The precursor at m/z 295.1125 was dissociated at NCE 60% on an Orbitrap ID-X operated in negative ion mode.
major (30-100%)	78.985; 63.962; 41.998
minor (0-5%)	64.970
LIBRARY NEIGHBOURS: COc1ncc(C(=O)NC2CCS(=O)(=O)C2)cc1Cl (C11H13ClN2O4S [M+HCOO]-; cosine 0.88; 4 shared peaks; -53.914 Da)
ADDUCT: [M-H]-
NEUTRAL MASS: 296.1195
FORMULA: C14H20N2O3S
SMILES: Cc1cccc(CNC2(C(N)=O)CCS(=O)(=O)CC2)c1
